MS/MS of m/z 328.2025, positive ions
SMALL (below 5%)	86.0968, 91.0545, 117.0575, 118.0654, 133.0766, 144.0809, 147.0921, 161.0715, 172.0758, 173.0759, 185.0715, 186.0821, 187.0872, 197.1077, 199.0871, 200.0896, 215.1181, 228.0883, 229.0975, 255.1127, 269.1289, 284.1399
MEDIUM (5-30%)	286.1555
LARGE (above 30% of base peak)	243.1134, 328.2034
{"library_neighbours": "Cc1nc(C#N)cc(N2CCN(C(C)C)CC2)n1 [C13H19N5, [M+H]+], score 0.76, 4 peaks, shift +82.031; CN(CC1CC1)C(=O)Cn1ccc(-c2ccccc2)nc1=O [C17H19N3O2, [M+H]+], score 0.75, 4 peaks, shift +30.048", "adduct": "[M+H-H2O]+", "neutral_mass": "345.2052", "formula": "C19H27N3O3", "smiles": "CC(C)N1CCN(c2cccc(NC(=O)CC3(C(=O)O)CC3)c2)CC1", "instrument": "Bruker timsTOF Pro 2", "collision_energy": "stepped 20/40/60 eV", "ccs": "184.2"}
